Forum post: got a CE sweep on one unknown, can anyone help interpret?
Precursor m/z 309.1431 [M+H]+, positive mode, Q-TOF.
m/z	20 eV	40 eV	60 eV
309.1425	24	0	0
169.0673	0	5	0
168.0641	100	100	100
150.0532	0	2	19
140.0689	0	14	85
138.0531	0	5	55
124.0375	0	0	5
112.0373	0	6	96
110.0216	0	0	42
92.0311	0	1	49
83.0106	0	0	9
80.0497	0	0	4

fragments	168.0641 C6H9F3NO+; 150.0532 C6H7F3N+; 140.0689 C5H9F3N+; 138.0531 C5H7F3N+; 112.0373 C3H5F3N+; 110.0216 C3H3F3N+; 92.0311 C3H4F2N+
formula	C13H19F3N2O3
smiles	O=C(NC1CC2CCC1O2)C1COCCN1CC(F)(F)F
